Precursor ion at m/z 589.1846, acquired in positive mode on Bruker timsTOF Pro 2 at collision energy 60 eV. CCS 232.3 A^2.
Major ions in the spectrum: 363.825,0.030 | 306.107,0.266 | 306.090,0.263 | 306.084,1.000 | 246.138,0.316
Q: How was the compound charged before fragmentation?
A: [2M+Na]+
Q: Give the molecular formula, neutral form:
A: C14H18ClNO3
Q: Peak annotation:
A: 306.084 C14H18ClNNaO3+
